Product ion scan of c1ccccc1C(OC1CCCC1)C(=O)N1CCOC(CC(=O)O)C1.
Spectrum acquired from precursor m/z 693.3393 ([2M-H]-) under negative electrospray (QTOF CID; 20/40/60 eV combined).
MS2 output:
strong (>30%): 346.167 [C19H24NO5-]
medium (5-30%): 175.113 [C12H15O-] 219.102 [C13H15O3-]
weak (<5%): 97.065 [C6H9O-]
CCS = 259.1
